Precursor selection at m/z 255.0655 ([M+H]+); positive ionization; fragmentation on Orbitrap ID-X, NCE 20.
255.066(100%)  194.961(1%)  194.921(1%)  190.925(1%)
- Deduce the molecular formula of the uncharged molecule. C15H10O4
- Ion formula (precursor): C15H11O4+
